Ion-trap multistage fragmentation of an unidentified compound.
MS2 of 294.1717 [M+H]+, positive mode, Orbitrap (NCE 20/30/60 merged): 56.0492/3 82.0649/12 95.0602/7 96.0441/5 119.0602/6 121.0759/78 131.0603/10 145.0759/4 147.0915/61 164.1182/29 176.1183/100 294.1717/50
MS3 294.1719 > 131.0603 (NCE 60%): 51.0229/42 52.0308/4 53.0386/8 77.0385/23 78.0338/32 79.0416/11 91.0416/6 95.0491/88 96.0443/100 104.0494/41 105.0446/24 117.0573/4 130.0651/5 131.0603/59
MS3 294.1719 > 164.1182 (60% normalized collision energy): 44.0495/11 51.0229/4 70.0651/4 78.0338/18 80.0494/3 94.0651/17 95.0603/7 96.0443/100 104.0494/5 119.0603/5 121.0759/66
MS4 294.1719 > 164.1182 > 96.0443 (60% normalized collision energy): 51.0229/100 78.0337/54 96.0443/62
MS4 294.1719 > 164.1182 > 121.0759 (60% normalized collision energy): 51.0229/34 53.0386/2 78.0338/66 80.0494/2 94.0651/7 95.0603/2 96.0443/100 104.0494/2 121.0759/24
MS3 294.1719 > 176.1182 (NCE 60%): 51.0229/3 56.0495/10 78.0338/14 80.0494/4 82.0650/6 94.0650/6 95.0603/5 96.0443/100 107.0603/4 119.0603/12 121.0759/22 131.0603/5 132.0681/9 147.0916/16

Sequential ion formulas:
C17H20N5+ -(C9H13N3)-> C8H7N2+
C17H20N5+ -(C8H6N2)-> C9H14N3+ -(C2H5N)-> C7H9N2+
C17H20N5+ -(C7H6N2)-> C10H14N3+
1. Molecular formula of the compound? C17H19N5
2. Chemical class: Diazinanes / Piperazines
3. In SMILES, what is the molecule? c1ccc(N2CCN(Cc3nc4ccccc4[nH]3)CC2)nc1
